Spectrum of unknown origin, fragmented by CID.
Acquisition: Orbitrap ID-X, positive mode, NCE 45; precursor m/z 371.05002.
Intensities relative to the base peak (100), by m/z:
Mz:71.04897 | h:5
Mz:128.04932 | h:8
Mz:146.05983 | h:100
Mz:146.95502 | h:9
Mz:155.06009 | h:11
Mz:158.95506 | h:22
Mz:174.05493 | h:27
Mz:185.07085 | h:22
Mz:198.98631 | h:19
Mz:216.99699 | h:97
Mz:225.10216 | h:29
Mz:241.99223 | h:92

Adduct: [M+H]+
Neutral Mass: 370.0429
Precursor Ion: C17H16BrN4O+
Fragments: 241.99223 C8H9BrN3O+, 225.10216 C14H13N2O+, 198.98631 C7H8BrN2+, 185.07085 C11H9N2O+, 158.95506 C4H4BrN2+
Formula: C17H15BrN4O
Rdbe: 12
Groups: amide, benzene ring, pyridine, pyrazole, aryl bromide
Smiles: O=C(c1ccc2ccccc2n1)N1CC(Cn2cc(Br)cn2)C1
